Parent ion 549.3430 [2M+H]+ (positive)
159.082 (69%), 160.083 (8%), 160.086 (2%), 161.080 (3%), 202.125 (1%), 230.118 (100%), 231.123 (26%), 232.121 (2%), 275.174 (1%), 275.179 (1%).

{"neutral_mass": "274.1681", "formula": "C16H22N2O2", "fragments": "230.118 C14H16NO2+; 159.082 C11H11O+", "smiles": "CN(C)C(=O)CN(C)C(=O)c1ccc2c(c1)CCCC2", "instrument": "Bruker timsTOF Pro 2", "collision_energy": "40 eV", "ccs": "232.5"}
